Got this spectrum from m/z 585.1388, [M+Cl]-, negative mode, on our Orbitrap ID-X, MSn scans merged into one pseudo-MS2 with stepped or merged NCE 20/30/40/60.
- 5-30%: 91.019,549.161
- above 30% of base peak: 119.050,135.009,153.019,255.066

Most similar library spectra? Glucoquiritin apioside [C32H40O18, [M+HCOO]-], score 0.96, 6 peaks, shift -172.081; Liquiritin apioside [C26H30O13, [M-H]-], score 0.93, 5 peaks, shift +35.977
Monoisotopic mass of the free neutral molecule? 550.1686
Candidate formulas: C26H30O13 (+1.4 ppm), C25H32Cl2N6O2S (+1.7 ppm), C33H24F2N2O4 (-1.8 ppm); 317 CHNOPSFCl formulas within 5 ppm
What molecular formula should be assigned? C26H30O13
Annotate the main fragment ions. 255.066 C15H11O4-, 135.009 C7H3O3-, 119.050 C8H7O-
Compound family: Phenylpropanoids and polyketides > Flavonoids
State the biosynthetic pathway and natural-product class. Shikimates and Phenylpropanoids; Flavonoids
What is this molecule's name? Isoliquiritin apioside
2D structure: O=C(C=Cc1ccc(OC2OC(CO)C(O)C(O)C2OC2OCC(O)(CO)C2O)cc1)c1ccc(O)cc1O
